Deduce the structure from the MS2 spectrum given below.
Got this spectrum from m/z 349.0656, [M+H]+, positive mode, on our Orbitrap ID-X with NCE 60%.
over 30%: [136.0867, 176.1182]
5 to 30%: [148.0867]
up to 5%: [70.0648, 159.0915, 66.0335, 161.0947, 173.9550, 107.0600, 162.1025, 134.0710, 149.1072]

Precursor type [M+H]+; M(neutral) = 349.0656 - 1.0073 = 348.0583 Da.
The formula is C15H17BrN4O (-0.7 ppm, RDBE 9).
Assign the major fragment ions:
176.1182 C10H14N3+, loss of C5H4BrNO
161.0947 C9H11N3+, loss of C6H7BrNO
159.0915 C10H11N2+, loss of C5H7BrN2O
148.0867 C8H10N3+, loss of C7H8BrNO
136.0867 C7H10N3+, loss of C8H8BrNO
70.0648 C4H8N+, loss of C11H10BrN3O; pyrrolinium (proline/pyrrolidine immonium)
66.0335 C4H4N+, loss of C11H14BrN3O
Give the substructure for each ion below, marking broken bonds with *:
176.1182 *C1CCN(c2ncnc(C)c2C)C1
70.0648 *C1CCN(*)C1
66.0335 *C1CCN(*)C1
Final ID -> Cc1ncnc(N2CCC(Oc3ccncc3Br)C2)c1C | C15H17BrN4O
